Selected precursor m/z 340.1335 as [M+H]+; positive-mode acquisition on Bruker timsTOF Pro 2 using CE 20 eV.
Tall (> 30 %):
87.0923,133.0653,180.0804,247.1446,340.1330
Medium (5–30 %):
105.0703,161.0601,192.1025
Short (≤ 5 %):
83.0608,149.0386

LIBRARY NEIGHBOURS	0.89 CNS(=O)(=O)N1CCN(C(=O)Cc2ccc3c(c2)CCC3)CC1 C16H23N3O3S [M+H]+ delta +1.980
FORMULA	C15H21N3O4S
PRECURSOR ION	C15H22N3O4S+
SMILES	CNS(=O)(=O)N1CCN(C(=O)C2COc3ccccc3C2)CC1
NAME	4-(3,4-dihydro-2H-1-benzopyran-3-carbonyl)-N-methylpiperazine-1-sulfonamide
